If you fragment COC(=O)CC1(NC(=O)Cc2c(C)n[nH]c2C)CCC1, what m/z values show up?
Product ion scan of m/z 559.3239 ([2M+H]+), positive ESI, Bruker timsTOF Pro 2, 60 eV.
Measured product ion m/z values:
peaks = [(70.0641,10,"C4H8N+"),(71.0497,11,"C4H7O+"),(95.0493,26,"C6H7O+"),(109.0764,100,"C6H9N2+"),(112.0765,8,"C6H10NO+"),(127.0745,19,"C7H11O2+"),(137.0727,66,"C7H9N2O+"),(144.1001,44,"C7H14NO2+"),(154.0982,45,"C7H12N3O+")]
Collision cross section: 231.9
